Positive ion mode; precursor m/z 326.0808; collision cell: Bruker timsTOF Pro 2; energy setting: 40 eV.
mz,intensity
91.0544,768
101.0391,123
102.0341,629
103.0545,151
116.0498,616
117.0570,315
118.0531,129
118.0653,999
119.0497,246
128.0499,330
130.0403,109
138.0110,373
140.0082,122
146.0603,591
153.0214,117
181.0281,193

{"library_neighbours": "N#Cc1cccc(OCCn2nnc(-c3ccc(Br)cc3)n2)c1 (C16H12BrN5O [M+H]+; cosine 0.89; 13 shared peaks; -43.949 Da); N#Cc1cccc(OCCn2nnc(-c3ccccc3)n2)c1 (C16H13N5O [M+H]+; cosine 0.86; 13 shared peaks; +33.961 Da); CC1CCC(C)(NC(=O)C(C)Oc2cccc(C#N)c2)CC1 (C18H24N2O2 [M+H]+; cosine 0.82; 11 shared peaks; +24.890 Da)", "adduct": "[M+H]+", "candidate_formulas": "C16H12ClN5O (+1.5 ppm), C13H13ClFN5O2 (-2.0 ppm), C11H12FN7O2S (-6.8 ppm), C13H12FN3O6 (+7.7 ppm); 76 CHNOPSFCl formulas within 10 ppm", "formula": "C16H12ClN5O", "fragments": "146.0603 C9H8NO+; 118.0653 C8H8N+; 116.0498 C8H6N+; 102.0341 C7H4N+; 91.0544 C7H7+", "smiles": "N#Cc1cccc(OCCn2nnc(-c3ccc(Cl)cc3)n2)c1"}
